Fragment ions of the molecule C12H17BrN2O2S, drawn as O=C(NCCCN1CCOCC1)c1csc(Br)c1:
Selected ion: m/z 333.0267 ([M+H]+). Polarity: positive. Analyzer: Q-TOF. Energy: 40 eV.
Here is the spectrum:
188.901=100  217.928=8
245.959=30
Collision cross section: 167.5
